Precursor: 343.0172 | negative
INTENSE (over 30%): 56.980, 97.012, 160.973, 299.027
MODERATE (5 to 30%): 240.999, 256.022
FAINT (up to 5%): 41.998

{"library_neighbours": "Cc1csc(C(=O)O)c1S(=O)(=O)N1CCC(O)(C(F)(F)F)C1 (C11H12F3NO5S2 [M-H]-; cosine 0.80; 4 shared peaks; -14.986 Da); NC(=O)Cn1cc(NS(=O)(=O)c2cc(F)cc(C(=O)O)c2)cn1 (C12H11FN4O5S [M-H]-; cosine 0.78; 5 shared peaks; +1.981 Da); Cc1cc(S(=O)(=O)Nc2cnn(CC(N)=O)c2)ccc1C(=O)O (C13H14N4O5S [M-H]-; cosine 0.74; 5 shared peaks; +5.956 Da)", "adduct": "[M-H]-", "formula": "C11H12N4O5S2", "fragments": "299.027 C10H11N4O3S2-, 256.022 C9H10N3O2S2-, 160.973 C5H5O2S2-, 97.012 C5H5S-, 41.998 CNO-", "diagnostic_ions": "41.998 = cyanate", "smiles": "Cc1cc(S(=O)(=O)Nc2cnn(CC(N)=O)c2)sc1C(=O)O", "instrument": "Orbitrap ID-X, MSn scans merged into one pseudo-MS2", "collision_energy": "stepped or merged NCE 15/20/40/60"}
